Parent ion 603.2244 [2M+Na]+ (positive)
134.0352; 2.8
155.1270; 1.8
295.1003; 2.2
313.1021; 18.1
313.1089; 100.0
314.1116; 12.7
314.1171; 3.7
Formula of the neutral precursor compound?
C14H15FN4O2
Assigned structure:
Cc1cc(F)ccc1C(=O)NCCNC(=O)c1ccn[nH]1
Instrument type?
Bruker timsTOF Pro 2
Which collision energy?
60 eV
Collision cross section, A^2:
241.1
